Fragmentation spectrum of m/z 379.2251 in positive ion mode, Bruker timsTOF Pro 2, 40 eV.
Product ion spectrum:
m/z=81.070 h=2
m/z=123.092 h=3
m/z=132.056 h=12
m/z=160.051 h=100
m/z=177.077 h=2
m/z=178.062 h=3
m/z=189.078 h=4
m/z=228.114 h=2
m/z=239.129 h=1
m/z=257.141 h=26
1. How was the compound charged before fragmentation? [M+H]+
2. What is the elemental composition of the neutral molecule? C21H26N6O
3. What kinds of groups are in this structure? amide, tertiary amine, pyridine, imidazole
4. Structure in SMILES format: CN(Cc1ccccn1)C1CCCN(C(=O)c2ccnc3c2ncn3C)CC1
